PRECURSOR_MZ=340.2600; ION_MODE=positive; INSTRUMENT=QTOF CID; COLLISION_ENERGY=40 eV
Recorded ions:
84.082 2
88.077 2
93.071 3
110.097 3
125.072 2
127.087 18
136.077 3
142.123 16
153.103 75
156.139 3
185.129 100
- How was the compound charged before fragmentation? [M+H]+
- Neutral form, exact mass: 339.2522
- Molecular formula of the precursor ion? C18H34N3O3+
- Propose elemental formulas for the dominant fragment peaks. 185.129 C9H17N2O2+; 156.139 C9H18NO+; 153.103 C8H13N2O+; 142.123 C8H16NO+; 127.087 C6H11N2O+; 110.097 C7H12N+; 93.071 C7H9+
- Which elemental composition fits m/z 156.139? C9H18NO+
- For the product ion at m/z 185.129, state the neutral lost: C9H17NO
- Determine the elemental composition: C18H33N3O3
- Hydrogen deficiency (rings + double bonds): 4
- Substructure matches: methoxy; tertiary amine; urea; pyrrolidine
- What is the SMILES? CCOC1CC2(CCN(C(=O)NCC3CCCN3CCOC)C2)C1
